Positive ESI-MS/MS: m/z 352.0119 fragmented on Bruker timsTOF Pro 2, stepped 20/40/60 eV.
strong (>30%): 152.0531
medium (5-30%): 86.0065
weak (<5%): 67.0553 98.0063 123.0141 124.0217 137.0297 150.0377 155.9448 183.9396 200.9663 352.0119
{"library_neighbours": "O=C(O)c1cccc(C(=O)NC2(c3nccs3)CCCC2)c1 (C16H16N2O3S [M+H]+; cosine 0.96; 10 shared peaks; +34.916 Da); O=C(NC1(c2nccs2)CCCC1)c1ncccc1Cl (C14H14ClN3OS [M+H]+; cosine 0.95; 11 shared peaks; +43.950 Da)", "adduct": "[M+H]+", "neutral_mass": "351.0041", "formula": "C14H14BrN3OS", "fragments": "155.9448 C5H3BrN+; 152.0531 C8H10NS+; 124.0217 C6H6NS+; 86.0065 C3H4NS+", "rdbe": "9", "smiles": "O=C(NC1(c2nccs2)CCCC1)c1ccc(Br)cn1"}
